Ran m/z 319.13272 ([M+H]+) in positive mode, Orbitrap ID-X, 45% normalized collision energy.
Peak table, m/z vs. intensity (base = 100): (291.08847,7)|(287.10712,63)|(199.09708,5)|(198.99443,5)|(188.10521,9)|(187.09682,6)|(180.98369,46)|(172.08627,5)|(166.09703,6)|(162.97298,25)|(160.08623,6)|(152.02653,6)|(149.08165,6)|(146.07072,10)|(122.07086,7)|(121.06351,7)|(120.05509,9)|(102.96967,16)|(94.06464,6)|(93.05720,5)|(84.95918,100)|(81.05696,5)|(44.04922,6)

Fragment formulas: 287.10712 C13H15N6S+, 146.07072 C8H8N3+, 120.05509 C6H6N3+. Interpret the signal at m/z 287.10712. C13H15N6S+. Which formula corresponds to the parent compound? C14H18N6OS. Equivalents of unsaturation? 9. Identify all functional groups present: methoxy; pyrrolidine. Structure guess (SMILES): COCc1nsc(N2CC3CN(c4cnccn4)CC3C2)n1.
